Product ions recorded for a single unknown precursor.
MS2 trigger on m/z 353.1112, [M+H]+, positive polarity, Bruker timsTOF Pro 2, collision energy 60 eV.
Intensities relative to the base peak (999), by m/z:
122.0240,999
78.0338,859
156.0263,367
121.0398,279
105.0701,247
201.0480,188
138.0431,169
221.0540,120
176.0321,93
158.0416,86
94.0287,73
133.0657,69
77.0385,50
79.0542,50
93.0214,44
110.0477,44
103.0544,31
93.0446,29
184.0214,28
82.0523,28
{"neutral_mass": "352.1035", "precursor_ion": "C17H16F3N2O3+", "fragments": "221.0540 C8H8F3N2O2+; 122.0240 C6H4NO2+; 121.0398 C6H5N2O+; 105.0701 C8H9+; 78.0338 C5H4N+", "diagnostic_ions": "77.0385 = phenyl", "formula": "C17H15F3N2O3", "rdbe": "10", "groups": "amide, benzene ring, pyridine, trifluoromethyl", "smiles": "O=C(NC1CCOc2ccccc21)c1ccc(OCC(F)(F)F)nc1"}
